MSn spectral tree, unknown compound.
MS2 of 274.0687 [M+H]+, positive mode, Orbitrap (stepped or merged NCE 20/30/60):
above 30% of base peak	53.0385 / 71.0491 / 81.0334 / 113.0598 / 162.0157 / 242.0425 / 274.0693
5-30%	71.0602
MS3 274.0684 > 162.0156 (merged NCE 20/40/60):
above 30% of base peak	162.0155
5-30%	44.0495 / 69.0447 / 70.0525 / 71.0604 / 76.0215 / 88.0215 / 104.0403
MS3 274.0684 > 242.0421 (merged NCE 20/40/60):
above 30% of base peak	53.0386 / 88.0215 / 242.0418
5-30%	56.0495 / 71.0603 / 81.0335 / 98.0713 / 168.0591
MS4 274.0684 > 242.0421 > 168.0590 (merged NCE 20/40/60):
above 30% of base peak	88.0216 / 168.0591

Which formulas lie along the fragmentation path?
C10H16N3O2S2+ -(C6H8O2)-> C4H8N3S2+
C10H16N3O2S2+ -(CH4O)-> C9H12N3OS2+
1. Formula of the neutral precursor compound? C10H15N3O2S2
2. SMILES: COC(=O)C(Sc1nnc(N(C)C)s1)C1CC1
